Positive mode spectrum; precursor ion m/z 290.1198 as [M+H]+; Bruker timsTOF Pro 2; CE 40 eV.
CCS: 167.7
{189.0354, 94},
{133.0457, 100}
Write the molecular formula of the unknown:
C16H16FNO3
SMILES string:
O=C(c1ccc(-c2ccc(F)cc2)o1)N1CCC(O)CC1
